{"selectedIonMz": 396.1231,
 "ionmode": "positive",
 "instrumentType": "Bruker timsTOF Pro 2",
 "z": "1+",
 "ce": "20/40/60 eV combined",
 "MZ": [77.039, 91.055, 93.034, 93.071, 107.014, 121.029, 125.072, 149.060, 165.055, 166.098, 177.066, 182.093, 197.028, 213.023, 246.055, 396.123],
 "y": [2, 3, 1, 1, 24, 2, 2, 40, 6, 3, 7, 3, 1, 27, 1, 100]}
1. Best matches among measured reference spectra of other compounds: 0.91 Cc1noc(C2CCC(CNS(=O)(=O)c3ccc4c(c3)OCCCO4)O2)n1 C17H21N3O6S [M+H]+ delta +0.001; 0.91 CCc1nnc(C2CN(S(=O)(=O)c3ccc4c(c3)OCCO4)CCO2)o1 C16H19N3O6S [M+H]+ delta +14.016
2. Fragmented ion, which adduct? [M+H]+
3. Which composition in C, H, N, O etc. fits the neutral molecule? C17H21N3O6S
4. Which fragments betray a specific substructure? 77.039 = phenyl
5. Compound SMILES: CCc1nnc(C2CN(S(=O)(=O)c3ccc4c(c3)OCCCO4)CCO2)o1
6. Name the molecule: 4-(3,4-dihydro-2H-1,5-benzodioxepine-7-sulfonyl)-2-(5-ethyl-1,3,4-oxadiazol-2-yl)morpholine
